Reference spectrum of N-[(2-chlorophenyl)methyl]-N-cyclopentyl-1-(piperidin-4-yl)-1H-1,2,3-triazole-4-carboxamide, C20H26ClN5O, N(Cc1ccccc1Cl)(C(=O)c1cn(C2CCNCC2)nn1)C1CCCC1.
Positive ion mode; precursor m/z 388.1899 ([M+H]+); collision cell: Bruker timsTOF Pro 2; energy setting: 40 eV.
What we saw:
- pic 180.0214 / 20 C9H7ClNO+
- pic 158.0603 / 39 C10H8NO+
- pic 125.0159 / 1000 C7H6Cl+
- pic 89.0390 / 24 C7H5+
- pic 84.0815 / 366 C5H10N+
- pic 82.0661 / 71 C5H8N+
